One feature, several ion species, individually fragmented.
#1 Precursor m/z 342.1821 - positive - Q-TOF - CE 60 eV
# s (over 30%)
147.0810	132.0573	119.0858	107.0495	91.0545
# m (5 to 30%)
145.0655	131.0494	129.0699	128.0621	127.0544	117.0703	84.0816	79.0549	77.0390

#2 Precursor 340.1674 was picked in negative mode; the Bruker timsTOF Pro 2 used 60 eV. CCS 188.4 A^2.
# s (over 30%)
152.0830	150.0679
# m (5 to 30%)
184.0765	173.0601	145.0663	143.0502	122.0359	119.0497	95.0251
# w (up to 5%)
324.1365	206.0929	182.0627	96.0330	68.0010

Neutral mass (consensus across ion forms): 341.1748 from 342.1821 as [M+H]+; 341.1747 from 340.1674 as [M-H]-
{"formula": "C19H23N3O3", "fragments": "from the [M+H]+ precursor, 147.0810 C10H11O+; 132.0573 C7H6N3+; 119.0858 C9H11+; 107.0495 C7H7O+; 91.0545 C7H7+", "smiles": "n1c(C)noc1C1CCN(C(=O)C2CCCc3c(O)cccc32)CC1"}
